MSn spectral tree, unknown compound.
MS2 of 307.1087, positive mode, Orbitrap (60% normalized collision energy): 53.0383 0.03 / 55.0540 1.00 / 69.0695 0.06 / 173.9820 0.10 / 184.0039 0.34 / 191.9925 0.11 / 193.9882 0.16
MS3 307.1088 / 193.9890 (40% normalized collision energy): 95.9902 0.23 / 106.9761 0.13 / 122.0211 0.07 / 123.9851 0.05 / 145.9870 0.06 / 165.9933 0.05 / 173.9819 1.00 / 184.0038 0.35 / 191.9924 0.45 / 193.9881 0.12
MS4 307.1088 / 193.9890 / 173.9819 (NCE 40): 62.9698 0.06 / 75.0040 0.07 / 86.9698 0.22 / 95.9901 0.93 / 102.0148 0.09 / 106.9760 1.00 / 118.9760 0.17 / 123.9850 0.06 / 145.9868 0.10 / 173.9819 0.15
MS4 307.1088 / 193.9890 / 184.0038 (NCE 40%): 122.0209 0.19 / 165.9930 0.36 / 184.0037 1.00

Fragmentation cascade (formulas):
C13H18F3N2OS+, minus C7H15N gives C6H3F3NOS+, minus FH gives C6H2F2NOS+
Fragmented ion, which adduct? [M+H]+. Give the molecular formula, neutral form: C13H17F3N2OS. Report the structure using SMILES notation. CCC1(CNC(=O)Cc2nc(C(F)(F)F)cs2)CCC1.
